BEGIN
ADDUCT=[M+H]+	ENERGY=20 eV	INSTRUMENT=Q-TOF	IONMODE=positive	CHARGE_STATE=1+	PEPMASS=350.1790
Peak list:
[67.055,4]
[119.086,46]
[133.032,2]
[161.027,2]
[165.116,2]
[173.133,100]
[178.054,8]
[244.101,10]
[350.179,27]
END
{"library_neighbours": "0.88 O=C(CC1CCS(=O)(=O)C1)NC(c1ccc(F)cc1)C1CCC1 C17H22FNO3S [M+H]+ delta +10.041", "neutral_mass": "349.1712", "candidate_formulas": "C9H23ClF3N9 (+0.1 ppm), C12H27N7OS2 (-0.4 ppm), C19H27NO3S (+1.6 ppm), C15H23N7OS (+9.3 ppm); 39 CHNOPSFCl formulas within 10 ppm", "formula": "C19H27NO3S", "precursor_ion": "C19H28NO3S+", "fragments": "244.101 C11H18NO3S+; 173.133 C13H17+; 119.086 C9H11+", "smiles": "Cc1ccc(C2(CNC(=O)C3(S(C)(=O)=O)CCC3)CCC2)cc1C", "name": "N-{[1-(3,4-dimethylphenyl)cyclobutyl]methyl}-1-methanesulfonylcyclobutane-1-carboxamide"}
